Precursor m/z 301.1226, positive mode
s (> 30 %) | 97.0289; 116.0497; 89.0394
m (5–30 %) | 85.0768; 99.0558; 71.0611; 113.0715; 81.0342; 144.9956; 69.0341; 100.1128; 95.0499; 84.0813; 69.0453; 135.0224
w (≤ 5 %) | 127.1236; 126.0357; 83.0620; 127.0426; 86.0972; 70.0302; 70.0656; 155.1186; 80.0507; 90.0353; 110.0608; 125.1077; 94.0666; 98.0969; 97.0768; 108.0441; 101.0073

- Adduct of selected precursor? [M+H]+
- Chemical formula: C13H20N2O4S
- Identify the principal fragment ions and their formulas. 144.9956 C5H5O3S+, 113.0715 C5H9N2O+, 100.1128 C6H14N+, 99.0558 C4H7N2O+, 85.0768 C4H9N2+, 81.0342 C5H5O+, 71.0611 C3H7N2+, 69.0341 C4H5O+
- 2D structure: C1(=O)CN(S(=O)(=O)c2ccc(C)o2)CCN1CC(C)C
- Instrument: Bruker timsTOF Pro 2
- CE: 60 eV
- Collision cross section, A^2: 169.8
